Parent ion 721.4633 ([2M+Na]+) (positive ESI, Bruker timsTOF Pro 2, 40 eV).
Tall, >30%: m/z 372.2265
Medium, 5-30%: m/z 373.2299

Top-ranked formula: C19H31N3O3.
